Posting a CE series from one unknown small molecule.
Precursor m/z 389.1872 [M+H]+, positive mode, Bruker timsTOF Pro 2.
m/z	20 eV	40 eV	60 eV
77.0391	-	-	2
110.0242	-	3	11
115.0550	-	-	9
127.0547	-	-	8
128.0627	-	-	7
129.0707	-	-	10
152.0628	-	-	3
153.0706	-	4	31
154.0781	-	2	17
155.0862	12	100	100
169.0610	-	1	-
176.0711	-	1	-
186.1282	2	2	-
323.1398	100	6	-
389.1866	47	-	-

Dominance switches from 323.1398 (C19H19N2O3+) to 155.0862 (C12H11+) across the collision energy range.
Fragments	323.1398 C19H19N2O3+, 155.0862 C12H11+, 154.0781 C12H10+, 153.0706 C12H9+, 110.0242 C5H4NO2+
Formula	C24H24N2O3
Smiles	CN(CCc1cccc2ccccc12)C(=O)CN1C(=O)C2C3C=CC(C3)C2C1=O
